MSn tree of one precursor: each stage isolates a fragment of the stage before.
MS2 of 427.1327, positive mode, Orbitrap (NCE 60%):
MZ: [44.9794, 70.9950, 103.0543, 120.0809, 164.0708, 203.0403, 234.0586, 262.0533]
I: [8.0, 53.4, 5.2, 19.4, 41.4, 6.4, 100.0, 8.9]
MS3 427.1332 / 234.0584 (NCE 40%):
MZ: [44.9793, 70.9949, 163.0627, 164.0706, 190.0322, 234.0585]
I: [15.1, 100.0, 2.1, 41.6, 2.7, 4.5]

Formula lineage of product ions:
C22H23N2O5S+, minus C10H11NO3 gives C12H12NO2S+
1. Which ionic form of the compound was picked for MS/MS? [M+H]+
2. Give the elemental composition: C22H22N2O5S
3. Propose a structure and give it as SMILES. COc1cccc(-c2nc(CC(=O)NC(Cc3ccccc3)C(=O)O)cs2)c1OC
